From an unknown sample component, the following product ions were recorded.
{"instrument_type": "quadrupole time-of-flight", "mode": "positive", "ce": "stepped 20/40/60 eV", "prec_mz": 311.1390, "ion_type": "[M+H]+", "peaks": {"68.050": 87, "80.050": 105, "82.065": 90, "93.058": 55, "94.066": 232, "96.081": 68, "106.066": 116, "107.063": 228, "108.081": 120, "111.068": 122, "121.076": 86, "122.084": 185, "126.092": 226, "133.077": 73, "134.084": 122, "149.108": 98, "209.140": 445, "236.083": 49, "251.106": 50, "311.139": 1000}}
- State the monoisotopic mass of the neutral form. 310.1309
- Elemental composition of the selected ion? C13H20ClN6O+
- Key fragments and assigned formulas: 209.140 C10H17N4O+; 126.092 C7H12NO+; 122.084 C7H10N2+; 108.081 C7H10N+; 106.066 C7H8N+; 94.066 C6H8N+; 82.065 C5H8N+; 80.050 C5H6N+
- How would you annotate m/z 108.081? C7H10N+
- What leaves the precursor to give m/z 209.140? C3H3ClN2
- Formula: C13H19ClN6O
- Unsaturation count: 7
- Substructure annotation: methoxy; tertiary amine; pyrrolidine; pyrazole; aryl chloride
- Predicted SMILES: c1c(Cl)cnn1CCN1CC(OC)C(c2cn(C)nn2)C1
